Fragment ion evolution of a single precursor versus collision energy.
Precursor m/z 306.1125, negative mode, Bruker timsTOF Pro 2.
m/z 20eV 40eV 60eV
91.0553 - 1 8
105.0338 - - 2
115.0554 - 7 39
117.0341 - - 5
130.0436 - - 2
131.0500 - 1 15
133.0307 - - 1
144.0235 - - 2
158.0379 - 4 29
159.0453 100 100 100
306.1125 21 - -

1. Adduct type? [M-H]-
2. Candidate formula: C19H17NO3
3. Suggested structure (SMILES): CCc1ccc(NC(=O)c2cc(=O)c3cc(C)ccc3o2)cc1
